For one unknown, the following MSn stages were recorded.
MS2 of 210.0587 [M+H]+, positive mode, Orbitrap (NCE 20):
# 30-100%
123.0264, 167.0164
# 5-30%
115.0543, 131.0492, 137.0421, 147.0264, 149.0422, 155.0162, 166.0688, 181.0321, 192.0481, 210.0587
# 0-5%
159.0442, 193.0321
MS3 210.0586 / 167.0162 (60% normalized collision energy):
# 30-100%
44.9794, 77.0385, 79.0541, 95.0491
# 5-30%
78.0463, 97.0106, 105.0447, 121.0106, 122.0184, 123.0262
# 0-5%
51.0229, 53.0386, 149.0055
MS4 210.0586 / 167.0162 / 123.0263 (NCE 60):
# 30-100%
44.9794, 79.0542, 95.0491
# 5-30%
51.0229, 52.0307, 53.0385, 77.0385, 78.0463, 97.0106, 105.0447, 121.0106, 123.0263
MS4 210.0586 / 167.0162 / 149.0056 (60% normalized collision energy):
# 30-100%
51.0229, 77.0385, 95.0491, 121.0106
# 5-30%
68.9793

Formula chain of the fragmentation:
C10H12NO2S+, minus C2H5N gives C8H7O2S+, minus CO2 gives C7H7S+
C10H12NO2S+, minus C2H5N gives C8H7O2S+, minus H2O gives C8H5OS+
Formula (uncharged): C10H11NO2S. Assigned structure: O=C(O)c1cc2c(s1)CN(C1CC1)C2. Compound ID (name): 5-cyclopropyl-5,6-dihydro-4H-thieno[2,3-c]pyrrole-2-carboxylic acid.
